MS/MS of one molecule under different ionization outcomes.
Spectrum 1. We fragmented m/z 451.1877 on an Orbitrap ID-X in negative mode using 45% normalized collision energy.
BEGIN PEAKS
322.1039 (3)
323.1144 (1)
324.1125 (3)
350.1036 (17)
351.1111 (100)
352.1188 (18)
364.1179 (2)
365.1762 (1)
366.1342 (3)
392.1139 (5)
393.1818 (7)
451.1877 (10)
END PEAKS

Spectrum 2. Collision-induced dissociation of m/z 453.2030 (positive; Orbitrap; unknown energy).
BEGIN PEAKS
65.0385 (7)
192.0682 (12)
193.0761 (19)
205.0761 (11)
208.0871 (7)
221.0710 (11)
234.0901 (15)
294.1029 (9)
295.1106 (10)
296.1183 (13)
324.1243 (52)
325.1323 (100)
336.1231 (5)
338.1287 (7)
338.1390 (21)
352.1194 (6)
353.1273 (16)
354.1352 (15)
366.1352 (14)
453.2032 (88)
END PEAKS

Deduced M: 452.1950 from 451.1877 as [M-H]-, 452.1957 from 453.2030 as [M+H]+.
1. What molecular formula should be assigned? C26H24N6O2
2. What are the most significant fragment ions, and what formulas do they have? from the [M-H]- precursor, 393.1818 C24H21N6-, 392.1139 C23H14N5O2-, 352.1188 C21H14N5O-, 350.1036 C21H12N5O-
3. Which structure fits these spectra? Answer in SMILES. CC(C)NC(=O)COc1cccc(-c2nc(Nc3ccc4[nH]ncc4c3)c3ccccc3n2)c1
